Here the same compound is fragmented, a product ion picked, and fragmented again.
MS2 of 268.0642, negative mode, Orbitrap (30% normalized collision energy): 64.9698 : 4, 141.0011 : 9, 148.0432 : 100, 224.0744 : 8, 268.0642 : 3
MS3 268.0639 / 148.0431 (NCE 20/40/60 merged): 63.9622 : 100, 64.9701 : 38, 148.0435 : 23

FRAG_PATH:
C12H14NO4S-, minus C7H4O2 gives C5H10NO2S-
ADDUCT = [M-H]-
FORMULA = C12H15NO4S
SMILES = O=C(O)c1cccc(S(=O)(=O)N2CCCCC2)c1
